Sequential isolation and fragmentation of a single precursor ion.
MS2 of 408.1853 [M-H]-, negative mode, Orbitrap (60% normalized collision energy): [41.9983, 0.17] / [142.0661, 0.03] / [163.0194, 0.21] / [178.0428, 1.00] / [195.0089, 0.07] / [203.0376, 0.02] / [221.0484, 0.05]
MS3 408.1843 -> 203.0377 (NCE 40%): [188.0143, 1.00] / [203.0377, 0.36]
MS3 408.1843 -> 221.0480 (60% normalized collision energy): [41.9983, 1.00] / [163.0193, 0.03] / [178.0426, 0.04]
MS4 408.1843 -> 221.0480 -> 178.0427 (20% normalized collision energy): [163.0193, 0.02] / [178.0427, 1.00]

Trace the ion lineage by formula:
C24H27ClN3O- -(C13H19NO)-> C11H8ClN2-
C24H27ClN3O- -(C13H17N)-> C11H10ClN2O- -(CHNO)-> C10H9ClN-
Deduce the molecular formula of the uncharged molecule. C24H28ClN3O. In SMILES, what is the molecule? CCc1c(C(=O)NCCc2ccc(N3CCCCC3)cc2)[nH]c2ccc(Cl)cc12.
